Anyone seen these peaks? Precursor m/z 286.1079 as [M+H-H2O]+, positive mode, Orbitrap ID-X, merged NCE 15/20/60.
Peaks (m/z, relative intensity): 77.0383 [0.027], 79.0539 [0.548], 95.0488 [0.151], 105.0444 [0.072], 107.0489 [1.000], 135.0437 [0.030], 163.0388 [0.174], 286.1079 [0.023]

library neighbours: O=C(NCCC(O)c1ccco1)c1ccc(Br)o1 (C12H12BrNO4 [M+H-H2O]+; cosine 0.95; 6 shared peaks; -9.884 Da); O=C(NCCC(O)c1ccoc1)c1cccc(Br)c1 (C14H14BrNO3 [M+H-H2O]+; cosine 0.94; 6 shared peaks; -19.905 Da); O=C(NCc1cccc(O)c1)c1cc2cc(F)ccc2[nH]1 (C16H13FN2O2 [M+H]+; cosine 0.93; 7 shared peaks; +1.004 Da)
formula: C16H17NO5
precursor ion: C16H16NO4+
fragments: 163.0388 C9H7O3+, 107.0489 C7H7O+, 95.0488 C6H7O+, 79.0539 C6H7+
groups: ester, amide, alcohol, methoxy, benzene ring, furan
smiles: COC(=O)c1ccc(C(=O)NCCC(O)c2ccco2)cc1
